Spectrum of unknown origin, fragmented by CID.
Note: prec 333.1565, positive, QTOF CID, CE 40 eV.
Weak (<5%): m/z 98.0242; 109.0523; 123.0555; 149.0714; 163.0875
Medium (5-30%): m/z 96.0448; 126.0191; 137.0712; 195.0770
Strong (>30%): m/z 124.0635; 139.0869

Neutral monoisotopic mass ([M+H]+): 333.1565 - 1.0073 = 332.1492 Da
Searched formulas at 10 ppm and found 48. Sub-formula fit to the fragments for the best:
C13H21FN4O5 -1.1 ppm, 100%
C16H20N4O4 +2.3 ppm, 100%
C14H25N2O5P -2.7 ppm, 100%
C11H21ClN8O2 +4.9 ppm, 100%
C10H21N8O3P +5.4 ppm, 100%
Rather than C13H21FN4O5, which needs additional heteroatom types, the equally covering C16H20N4O4 is selected (+2.3 ppm, RDBE 9).
Main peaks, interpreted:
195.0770 C9H11N2O3+, loss of C7H10N2O
139.0869 C7H11N2O+, loss of C9H10N2O3
126.0191 C5H4NO3+, loss of C11H17N3O
124.0635 C6H8N2O+, loss of C10H13N2O3
96.0448 C5H6NO+, loss of C11H15N3O3
Fragment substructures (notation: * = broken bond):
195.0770 *C1CCN(C(=O)c2cc(OC)no2)C1
139.0869 *Oc1cccnc1N(C)C
126.0191 *C(=O)c1cc(OC)no1
96.0448 *C(=O)N1CCC(*)C1
On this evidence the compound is 3-{[1-(3-methoxy-1,2-oxazole-5-carbonyl)pyrrolidin-3-yl]oxy}-N,N-dimethylpyridin-2-amine (C16H20N4O4), SMILES COc1cc(C(=O)N2CCC(Oc3cccnc3N(C)C)C2)on1.
